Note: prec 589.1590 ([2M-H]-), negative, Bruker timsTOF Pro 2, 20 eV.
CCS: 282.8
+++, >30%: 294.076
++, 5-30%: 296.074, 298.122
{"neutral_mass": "295.0836", "formula": "C12H14ClN5O2"}
